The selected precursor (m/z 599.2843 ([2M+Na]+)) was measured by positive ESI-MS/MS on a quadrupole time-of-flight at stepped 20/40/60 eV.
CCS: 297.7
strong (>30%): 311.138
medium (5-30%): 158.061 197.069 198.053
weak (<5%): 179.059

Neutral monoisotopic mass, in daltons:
288.1474
State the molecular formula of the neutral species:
C16H20N2O3
Annotate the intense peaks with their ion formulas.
311.138 C16H20N2NaO3+; 197.069 C10H10N2NaO+; 158.061 C10H8NO+
Functional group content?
carboxylic acid; amide; benzene ring; indole
Identify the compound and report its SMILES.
CCCC(C)(NC(=O)c1cn(C)c2ccccc12)C(=O)O
